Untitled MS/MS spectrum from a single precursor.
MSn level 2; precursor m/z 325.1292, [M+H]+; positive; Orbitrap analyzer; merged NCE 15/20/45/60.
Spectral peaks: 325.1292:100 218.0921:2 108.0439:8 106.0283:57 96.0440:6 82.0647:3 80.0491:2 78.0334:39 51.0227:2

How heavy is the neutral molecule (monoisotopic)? 324.1222. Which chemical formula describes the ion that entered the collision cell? C17H17N4O3+. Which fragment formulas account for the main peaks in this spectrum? 108.0439 C6H6NO+, 106.0283 C6H4NO+, 96.0440 C5H6NO+, 78.0334 C5H4N+. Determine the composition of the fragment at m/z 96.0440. C5H6NO+. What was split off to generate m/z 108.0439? C11H11N3O2. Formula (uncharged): C17H16N4O3. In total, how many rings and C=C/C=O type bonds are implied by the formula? 12. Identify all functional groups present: amide, pyridine, piperidine, furan. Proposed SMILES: O=C(c1cccnc1)N1CCC(c2nnc(-c3ccco3)o2)CC1.
